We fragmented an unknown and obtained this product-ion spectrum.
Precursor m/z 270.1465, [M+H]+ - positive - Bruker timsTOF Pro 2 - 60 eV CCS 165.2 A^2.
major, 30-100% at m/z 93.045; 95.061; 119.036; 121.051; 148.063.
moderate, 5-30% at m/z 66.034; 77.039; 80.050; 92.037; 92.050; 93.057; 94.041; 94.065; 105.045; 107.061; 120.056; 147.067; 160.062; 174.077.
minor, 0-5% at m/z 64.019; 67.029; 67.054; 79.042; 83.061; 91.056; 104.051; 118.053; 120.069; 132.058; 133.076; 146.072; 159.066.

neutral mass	269.1389
precursor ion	C13H16N7+
formula	C13H15N7
rdbe	10
groups	aniline nitrogen; pyrrolidine; pyrazole; pyrimidine
smiles	C1CC(c2cnn(C)c2)CN1c1ncnc2[nH]ncc12
